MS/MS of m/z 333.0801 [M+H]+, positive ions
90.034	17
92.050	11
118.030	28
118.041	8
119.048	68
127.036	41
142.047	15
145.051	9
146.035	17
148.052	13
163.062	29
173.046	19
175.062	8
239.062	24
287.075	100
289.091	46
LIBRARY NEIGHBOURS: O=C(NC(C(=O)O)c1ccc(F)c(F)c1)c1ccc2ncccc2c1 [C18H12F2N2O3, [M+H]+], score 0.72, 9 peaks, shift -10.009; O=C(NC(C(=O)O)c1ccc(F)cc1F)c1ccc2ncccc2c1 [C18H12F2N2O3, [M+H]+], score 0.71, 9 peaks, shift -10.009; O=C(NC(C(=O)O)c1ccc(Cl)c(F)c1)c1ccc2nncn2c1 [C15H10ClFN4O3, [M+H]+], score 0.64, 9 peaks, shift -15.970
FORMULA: C15H10F2N4O3
NEUTRAL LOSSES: CO2 (carbon dioxide) to 289.091, CH2O2 (formic acid (or H2O + CO)) to 287.075
RDBE: 12
NAME: 2-[(1H-1,2,3-benzotriazol-5-yl)formamido]-2-(2,5-difluorophenyl)acetic acid
SMILES: O=C(NC(C(=O)O)c1cc(F)ccc1F)c1ccc2[nH]nnc2c1
INSTRUMENT: Bruker timsTOF Pro 2
COLLISION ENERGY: 40 eV
